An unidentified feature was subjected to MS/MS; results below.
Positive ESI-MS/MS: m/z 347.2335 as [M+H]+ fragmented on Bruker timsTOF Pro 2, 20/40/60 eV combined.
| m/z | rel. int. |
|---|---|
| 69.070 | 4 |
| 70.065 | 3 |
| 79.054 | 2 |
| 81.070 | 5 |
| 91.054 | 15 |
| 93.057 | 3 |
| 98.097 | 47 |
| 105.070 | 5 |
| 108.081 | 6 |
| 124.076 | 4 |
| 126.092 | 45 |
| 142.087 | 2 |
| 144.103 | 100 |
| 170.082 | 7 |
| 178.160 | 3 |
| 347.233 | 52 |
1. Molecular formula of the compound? C20H30N2O3
2. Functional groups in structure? carboxylic acid; urea; benzene ring; piperidine
3. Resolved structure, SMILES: CC(C)C(CNC(=O)N1CCC(C(=O)O)C(C)C1)Cc1ccccc1
